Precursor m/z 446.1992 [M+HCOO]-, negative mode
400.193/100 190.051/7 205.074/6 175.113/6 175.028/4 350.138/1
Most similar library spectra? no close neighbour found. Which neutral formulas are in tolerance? C23H28FNO4 (+1.9 ppm), C16H36NO6PS (+2.2 ppm), C17H30F3NO6 (-3.8 ppm); 76 CHNOPSFCl formulas within 10 ppm. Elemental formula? C23H28FNO4. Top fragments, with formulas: 400.193 C23H27FNO4-, 190.051 C10H8NO3-, 175.113 C12H15O-. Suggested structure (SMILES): COc1cc(F)c(C(C)NC(=O)C2(c3ccc(C)cc3)CCOCC2)cc1OC. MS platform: Bruker timsTOF Pro 2. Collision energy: 20/40/60 eV combined. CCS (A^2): 213.7.
